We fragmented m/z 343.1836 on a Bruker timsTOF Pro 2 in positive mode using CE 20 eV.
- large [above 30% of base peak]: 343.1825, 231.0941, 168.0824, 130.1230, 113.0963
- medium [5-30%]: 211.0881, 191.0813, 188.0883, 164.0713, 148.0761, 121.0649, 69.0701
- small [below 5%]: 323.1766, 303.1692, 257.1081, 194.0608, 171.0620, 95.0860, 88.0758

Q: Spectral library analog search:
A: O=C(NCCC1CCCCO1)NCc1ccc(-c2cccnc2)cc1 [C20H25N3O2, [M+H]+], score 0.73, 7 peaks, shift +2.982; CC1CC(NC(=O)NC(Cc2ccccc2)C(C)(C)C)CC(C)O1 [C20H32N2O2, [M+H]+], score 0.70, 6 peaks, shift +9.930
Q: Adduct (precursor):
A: [M+H]+
Q: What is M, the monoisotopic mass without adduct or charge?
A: 342.1755
Q: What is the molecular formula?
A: C17H24F2N2O3
Q: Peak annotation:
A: 231.0941 C10H13F2N2O2+; 168.0824 C9H11FNO+; 148.0761 C9H10NO+; 130.1230 C7H16NO+; 113.0963 C7H13O+
Q: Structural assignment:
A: C1C(NC(=O)NCCc2ccccc2OC(F)F)CC(C)OC1C
